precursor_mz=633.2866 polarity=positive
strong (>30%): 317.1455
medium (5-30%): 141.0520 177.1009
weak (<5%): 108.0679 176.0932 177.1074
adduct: [2M+H]+
formula: C18H18F2N2O
precursor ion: C36H37F4N4O2+
fragments: 317.1455 C18H19F2N2O+, 177.1009 C10H13N2O+, 176.0932 C10H12N2O+
smiles: c12ccc(NC(C)c3ccc(F)cc3F)cc1CCCC(=O)N2
instrument: Bruker timsTOF Pro 2
collision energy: 20/40/60 eV combined
ccs: 278.5
